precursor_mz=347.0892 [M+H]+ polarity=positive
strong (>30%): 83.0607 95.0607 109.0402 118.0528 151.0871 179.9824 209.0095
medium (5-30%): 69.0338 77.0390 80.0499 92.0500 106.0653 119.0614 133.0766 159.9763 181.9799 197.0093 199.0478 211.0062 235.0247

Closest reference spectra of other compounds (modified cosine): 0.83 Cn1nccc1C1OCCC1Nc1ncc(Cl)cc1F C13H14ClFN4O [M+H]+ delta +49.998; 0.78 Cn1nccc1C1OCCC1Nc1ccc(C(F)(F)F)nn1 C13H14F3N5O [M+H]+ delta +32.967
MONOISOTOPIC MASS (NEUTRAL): 346.0808
Formula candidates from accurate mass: C13H21ClF2O4S (+0.6 ppm), C14H14ClF3N4O (+3.2 ppm), C19H16F2O2S (-5.7 ppm), C13H15F5O5 (-5.9 ppm), C9H16F6N2O3S (+9.7 ppm); 112 CHNOPSFCl formulas within 10 ppm
Formula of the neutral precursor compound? C14H14ClF3N4O
Can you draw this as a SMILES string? Cn1nccc1C1OCCC1Nc1ncc(C(F)(F)F)cc1Cl
Assigned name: 3-chloro-N-[(2S,3S)-2-(1-methyl-1H-pyrazol-5-yl)oxolan-3-yl]-5-(trifluoromethyl)pyridin-2-amine
MS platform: Bruker timsTOF Pro 2
CE: 60 eV
Collision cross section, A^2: 175.8
